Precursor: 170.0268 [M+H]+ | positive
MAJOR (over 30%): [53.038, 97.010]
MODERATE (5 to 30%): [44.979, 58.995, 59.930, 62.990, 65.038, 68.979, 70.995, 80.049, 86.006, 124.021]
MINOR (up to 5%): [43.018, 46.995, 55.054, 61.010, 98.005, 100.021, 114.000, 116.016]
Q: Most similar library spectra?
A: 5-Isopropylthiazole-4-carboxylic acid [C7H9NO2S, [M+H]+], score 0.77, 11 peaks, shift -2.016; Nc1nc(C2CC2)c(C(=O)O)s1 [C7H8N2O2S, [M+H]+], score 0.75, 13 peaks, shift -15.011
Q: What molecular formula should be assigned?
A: C7H7NO2S
Q: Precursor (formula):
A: C7H8NO2S+
Q: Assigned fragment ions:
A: 124.021 C6H6NS+, 116.016 C4H6NOS+, 98.005 C4H4NS+, 86.006 C3H4NS+, 68.979 C3HS+
Q: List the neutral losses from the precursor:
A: CH2O2 (formic acid (or H2O + CO)) to 124.021
Q: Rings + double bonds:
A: 5
Q: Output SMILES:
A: C1CC1c1ncsc1C(=O)O
Q: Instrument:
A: Orbitrap ID-X
Q: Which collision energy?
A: NCE 60
